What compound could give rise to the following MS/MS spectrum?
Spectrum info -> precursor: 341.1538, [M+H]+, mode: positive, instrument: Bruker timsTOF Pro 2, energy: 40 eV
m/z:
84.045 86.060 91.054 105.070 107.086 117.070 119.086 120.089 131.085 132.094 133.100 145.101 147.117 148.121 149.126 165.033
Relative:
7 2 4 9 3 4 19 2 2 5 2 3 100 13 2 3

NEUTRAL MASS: 340.1457
PRECURSOR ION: C16H25N2O4S+
FRAGMENTS: 165.033 C4H9N2O3S+; 147.117 C11H15+; 132.094 C10H12+; 84.045 C4H6NO+
FORMULA: C16H24N2O4S
RDBE: 6
GROUPS: amide; sulfonamide; benzene ring; morpholine
SMILES: c1(C)c(C)c(C)c(C)c(C)c1S(=O)(=O)N1CCOC(C(N)=O)C1
NAME: 4-(2,3,4,5,6-pentamethylbenzenesulfonyl)morpholine-2-carboxamide
